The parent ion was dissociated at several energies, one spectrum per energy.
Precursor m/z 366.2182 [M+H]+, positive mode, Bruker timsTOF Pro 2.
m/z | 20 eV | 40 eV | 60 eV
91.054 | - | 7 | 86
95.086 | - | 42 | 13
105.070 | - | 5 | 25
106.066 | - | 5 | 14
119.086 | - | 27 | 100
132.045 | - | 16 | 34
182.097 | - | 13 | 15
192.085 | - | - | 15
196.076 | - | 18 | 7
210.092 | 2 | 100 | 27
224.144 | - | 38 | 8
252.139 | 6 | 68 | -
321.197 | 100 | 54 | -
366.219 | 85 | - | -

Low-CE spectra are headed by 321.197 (C21H25N2O+); high-CE spectra are headed by 119.086 (C9H11+).
1. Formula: C22H27N3O2
2. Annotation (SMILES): c1ccc(CN2CCCC2C(N)=O)cc1NC(=O)C(C)(C)c1ccccc1
